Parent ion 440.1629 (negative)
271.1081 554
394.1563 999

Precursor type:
[M+HCOO]-
Monoisotopic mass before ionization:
395.1645
Formula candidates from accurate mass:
C22H22FN3O3 (+0.4 ppm), C16H27ClF5NO2 (-0.9 ppm), C12H28F3N5O2S2 (+2.6 ppm), C12H23F2N9O2S (-4.2 ppm); 51 CHNOPSFCl formulas within 5 ppm
Which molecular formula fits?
C22H22FN3O3
Give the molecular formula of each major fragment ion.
394.1563 C22H21FN3O3-, 271.1081 C15H15N2O3-
Which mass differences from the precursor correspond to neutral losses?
CH2O2 (formic acid from the adduct) to 394.1563
Any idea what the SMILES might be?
O=C(Nc1ccc(CN2CCCC2=O)cc1)C1CC(=O)N(c2ccccc2F)C1
MS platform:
Orbitrap ID-X
CE:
15% (normalized)
